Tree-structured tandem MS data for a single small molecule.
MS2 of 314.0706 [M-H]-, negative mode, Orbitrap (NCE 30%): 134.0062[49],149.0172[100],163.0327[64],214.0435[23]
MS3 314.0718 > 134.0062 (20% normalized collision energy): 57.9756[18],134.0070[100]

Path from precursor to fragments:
C14H12N5O2S- -(C7H8N4O2)-> C7H4NS-
{"formula": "C14H13N5O2S", "smiles": "O=C(O)c1cn(C2CCN(c3nc4ccccc4s3)C2)nn1"}
